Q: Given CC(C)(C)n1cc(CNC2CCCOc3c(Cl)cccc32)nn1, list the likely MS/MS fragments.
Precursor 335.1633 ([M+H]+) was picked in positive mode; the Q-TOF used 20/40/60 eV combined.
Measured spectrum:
BIG PEAKS (over 30%): m/z 99.0670 [C3H7N4+] 145.0654 [C10H9O+] 146.0731 155.1297 [C7H15N4+] 181.0424 [C10H10ClO+]
MID-SIZE PEAKS (5 to 30%): m/z 117.0703 [C9H9+] 125.0157 [C7H6Cl+] 131.0494 [C9H7O+] 141.0111 [C7H6ClO+] 190.1227 216.1251
Collision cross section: 181.3
